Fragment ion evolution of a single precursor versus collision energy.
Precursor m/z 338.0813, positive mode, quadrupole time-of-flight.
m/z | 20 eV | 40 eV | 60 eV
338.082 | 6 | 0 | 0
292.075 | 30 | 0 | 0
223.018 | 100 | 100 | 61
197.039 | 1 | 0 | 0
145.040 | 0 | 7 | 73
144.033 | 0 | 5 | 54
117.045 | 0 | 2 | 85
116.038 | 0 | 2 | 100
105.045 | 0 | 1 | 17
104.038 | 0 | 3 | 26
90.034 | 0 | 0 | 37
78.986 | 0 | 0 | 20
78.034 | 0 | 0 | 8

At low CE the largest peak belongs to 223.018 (C9H7N2O3S+); by high CE, 116.038 (C7H4N2+) is largest.
adduct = [M+H]+
fragments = 292.075 C13H14N3O3S+; 223.018 C9H7N2O3S+; 145.040 C8H5N2O+; 117.045 C7H5N2+; 116.038 C7H4N2+; 78.986 CH3O2S+
formula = C14H15N3O5S
smiles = CS(=O)(=O)c1nc(C(=O)N2CCCC2C(=O)O)c2ccccn12
